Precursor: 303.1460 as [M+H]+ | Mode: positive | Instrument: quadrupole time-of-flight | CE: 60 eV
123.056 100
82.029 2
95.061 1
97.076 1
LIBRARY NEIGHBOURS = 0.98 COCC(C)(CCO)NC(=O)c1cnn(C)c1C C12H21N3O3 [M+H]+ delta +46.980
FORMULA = C15H18N4O3
FRAGMENTS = 123.056 C6H7N2O+
GROUPS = amide, methoxy, benzene ring, pyrazole
SMILES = COc1ccc(NC(C)=O)cc1NC(=O)c1cnn(C)c1C
NAME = N-(5-acetamido-2-methoxyphenyl)-1,5-dimethyl-1H-pyrazole-4-carboxamide
